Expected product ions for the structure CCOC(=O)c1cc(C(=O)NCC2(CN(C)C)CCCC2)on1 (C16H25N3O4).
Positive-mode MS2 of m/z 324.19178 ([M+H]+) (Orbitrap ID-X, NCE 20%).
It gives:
Big peaks (>30%): m/z 324.19193 [C16H26N3O4+]
Mid-size peaks (5-30%): m/z 95.08545 [C7H11+], 279.13448 [C14H19N2O4+]
Small peaks (<5%): m/z 46.06514 [C2H8N+], 185.05581 [C7H9N2O4+], 197.05578 [C8H9N2O4+]
